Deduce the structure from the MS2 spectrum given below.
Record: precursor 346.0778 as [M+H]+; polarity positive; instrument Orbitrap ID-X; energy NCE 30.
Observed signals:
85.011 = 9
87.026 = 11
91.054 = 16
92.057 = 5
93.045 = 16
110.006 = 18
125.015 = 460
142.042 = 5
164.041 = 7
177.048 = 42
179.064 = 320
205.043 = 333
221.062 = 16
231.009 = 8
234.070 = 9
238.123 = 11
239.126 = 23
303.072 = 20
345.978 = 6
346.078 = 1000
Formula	C17H16ClN3OS
Smiles	Clc1ccccc1CNC(=O)c1sc(-n2cccc2)nc1CC
